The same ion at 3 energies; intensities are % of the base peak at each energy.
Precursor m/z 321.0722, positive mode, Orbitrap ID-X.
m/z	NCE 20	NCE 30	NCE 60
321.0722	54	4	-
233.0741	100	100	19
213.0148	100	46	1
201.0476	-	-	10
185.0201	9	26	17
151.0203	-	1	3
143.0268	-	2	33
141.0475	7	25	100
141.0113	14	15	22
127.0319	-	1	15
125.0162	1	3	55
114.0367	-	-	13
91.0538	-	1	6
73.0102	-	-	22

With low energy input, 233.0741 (C12H13N2OS+) is the prominent product ion; with high energy input, 141.0475 (C6H9N2S+) is.
ADDUCT	[M+H]+
FRAGMENTS	233.0741 C12H13N2OS+, 213.0148 C8H9N2OS2+, 185.0201 C7H9N2S2+, 143.0268 C5H7N2OS+, 141.0475 C6H9N2S+, 141.0113 C5H5N2OS+, 127.0319 C5H7N2S+, 125.0162 C5H5N2S+
FORMULA	C15H16N2O2S2
SMILES	COc1ccccc1C1SC(C)C(=O)N1c1ncc(C)s1
NAME	2-(2-methoxyphenyl)-5-methyl-3-(5-methyl-1,3-thiazol-2-yl)-1,3-thiazolidin-4-one
